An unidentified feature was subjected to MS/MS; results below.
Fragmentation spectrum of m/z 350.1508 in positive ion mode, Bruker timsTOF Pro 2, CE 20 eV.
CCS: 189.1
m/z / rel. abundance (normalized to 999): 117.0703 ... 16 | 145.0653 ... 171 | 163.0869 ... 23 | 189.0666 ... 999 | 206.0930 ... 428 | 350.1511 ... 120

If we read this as [M+H]+, the neutral should be 350.1508 - 1.0073 = 349.1435 Da.
There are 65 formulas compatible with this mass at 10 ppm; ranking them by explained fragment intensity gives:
C13H19N9OS +0.6 ppm, 100%
C17H20FN3O4 -0.7 ppm, 100%
C20H19N3O3 +2.5 ppm, 100%
Coverage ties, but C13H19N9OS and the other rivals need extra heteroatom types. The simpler C20H19N3O3 is right (+2.5 ppm; RDBE 13).
Going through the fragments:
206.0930 C10H12N3O2+, loss of C10H8O
189.0666 C10H9N2O2+, loss of C10H11NO
145.0653 C10H9O+, loss of C10H11N3O2
Suggested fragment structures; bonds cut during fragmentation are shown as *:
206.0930 *NC(=O)c1ccc(N2CCNC2=O)cc1
189.0666 *C(=O)c1ccc(N2CCNC2=O)cc1
145.0653 *CCc1cc2ccccc2o1
Pretty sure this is O=C(NCCc1cc2ccccc2o1)c1ccc(N2CCNC2=O)cc1 - formula checks out as C20H19N3O3.
Be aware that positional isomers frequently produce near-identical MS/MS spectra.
